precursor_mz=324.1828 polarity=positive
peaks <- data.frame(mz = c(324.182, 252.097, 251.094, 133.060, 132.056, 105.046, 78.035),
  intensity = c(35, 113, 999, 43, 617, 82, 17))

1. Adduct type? [M+H]+
2. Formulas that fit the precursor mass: C15H30FNOS2 (+0.7 ppm), C10H23ClFN9 (+1.9 ppm), C18H21N5O (+2.8 ppm); 21 CHNOPSFCl formulas within 10 ppm
3. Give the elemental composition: C18H21N5O
4. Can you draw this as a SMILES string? CCN(CC)C(=O)c1ccc(NCc2cnc3ccnn3c2)cc1
5. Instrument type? Bruker timsTOF Pro 2
6. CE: 20/40/60 eV combined
7. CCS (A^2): 173.4
